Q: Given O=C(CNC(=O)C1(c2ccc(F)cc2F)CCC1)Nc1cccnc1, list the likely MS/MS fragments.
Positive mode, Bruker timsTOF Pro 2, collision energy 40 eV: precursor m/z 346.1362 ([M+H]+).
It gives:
95.061 , 16 <C5H7N2+>
107.061 , 6
127.036 , 38 <C7H5F2+>
139.036 , 28 <C8H5F2+>
147.061 , 5
152.082 , 5
165.052 , 2 <C10H7F2+>
167.067 , 100 <C10H9F2+>
CCS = 182.2
